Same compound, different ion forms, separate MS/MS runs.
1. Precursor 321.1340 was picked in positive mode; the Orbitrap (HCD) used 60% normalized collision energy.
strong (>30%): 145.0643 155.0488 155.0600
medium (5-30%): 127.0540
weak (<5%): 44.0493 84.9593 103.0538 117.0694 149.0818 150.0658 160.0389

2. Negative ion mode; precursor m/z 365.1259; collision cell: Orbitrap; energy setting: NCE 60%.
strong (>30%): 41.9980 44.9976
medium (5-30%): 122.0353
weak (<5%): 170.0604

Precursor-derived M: 320.1267 from 321.1340 as [M+H]+, 320.1277 from 365.1259 as [M+HCOO]-.
- Formula: C18H16N4O2
- Note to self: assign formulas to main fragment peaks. from the [M+HCOO]- precursor, 170.0604 C11H8NO-, 41.9980 CNO-
- Can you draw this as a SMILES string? O=C(NCCNC(=O)c1cnccn1)c1ccc2ccccc2c1
